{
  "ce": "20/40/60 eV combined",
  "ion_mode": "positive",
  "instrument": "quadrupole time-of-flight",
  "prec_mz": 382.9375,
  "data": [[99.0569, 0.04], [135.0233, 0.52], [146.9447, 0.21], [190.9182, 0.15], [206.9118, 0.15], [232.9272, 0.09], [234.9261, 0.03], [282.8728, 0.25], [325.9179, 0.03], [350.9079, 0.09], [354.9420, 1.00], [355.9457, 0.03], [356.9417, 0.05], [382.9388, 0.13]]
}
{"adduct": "[M+H]+", "neutral_mass": "381.9293", "precursor_ion": "C10H12BrN2O5S2+", "fragments": "354.9420 C9H12BrN2O4S2+; 282.8728 C6H4BrO4S2+; 135.0233 C3H7N2O2S+", "neutral_losses": "CO (carbon monoxide) to 354.9420", "formula": "C10H11BrN2O5S2", "rdbe": "6", "groups": "ester, lactam, methoxy, sulfonamide, piperazine, thiophene, aryl bromide", "smiles": "COC(=O)c1cc(Br)c(S(=O)(=O)N2CCNC(=O)C2)s1"}
